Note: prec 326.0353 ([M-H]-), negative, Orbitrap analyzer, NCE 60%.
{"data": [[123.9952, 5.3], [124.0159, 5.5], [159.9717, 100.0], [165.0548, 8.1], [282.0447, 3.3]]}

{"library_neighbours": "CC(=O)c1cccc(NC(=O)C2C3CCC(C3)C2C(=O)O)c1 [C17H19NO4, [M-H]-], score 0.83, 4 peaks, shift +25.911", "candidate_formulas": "C15H15Cl2NO3 (-1.0 ppm), C9H12F2N3O6P (-1.8 ppm), C10H12ClF2N3O5 (-2.4 ppm), C9H9F4N5O2S (+3.9 ppm); 40 CHNOPSFCl formulas within 5 ppm", "formula": "C15H15Cl2NO3", "fragments": "282.0447 C14H14Cl2NO-", "neutral_losses": "CO2 (carbon dioxide) to 282.0447", "groups": "carboxylic acid, amide, benzene ring, aryl chloride", "smiles": "C1(C(=O)Nc2ccc(Cl)c(Cl)c2)C2CCC(C2)C1C(=O)O"}
